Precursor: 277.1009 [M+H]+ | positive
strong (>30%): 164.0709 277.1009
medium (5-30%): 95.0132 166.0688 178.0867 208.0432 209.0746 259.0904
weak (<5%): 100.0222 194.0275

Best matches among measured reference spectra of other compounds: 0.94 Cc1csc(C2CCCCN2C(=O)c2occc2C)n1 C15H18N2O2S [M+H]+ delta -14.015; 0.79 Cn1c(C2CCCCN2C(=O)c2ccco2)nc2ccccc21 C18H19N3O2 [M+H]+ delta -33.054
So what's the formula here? C14H16N2O2S
Precursor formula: C14H17N2O2S+
What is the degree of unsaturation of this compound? 8
Assigned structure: Cc1csc(C2CCCCN2C(=O)c2ccco2)n1
Instrument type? Bruker timsTOF Pro 2
Energy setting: 20 eV
Collision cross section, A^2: 159.0
